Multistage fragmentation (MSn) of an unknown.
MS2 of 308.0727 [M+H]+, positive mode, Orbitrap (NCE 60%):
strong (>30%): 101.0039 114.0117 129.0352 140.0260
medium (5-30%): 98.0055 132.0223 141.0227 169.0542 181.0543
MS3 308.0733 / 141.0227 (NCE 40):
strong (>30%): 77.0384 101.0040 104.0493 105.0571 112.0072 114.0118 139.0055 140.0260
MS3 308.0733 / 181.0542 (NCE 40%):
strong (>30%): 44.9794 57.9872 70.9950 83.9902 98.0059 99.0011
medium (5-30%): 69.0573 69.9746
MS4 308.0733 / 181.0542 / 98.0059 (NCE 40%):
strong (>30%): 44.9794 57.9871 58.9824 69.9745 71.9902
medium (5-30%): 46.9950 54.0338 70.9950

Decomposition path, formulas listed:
C13H15ClN5S+, minus C9H10ClN gives C4H5N4S+
C13H15ClN5S+, minus C6H6ClN gives C7H9N4S+
FORMULA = C13H14ClN5S
SMILES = c1(SCC#N)nnc(CNc2ccc(Cl)cc2)n1CC
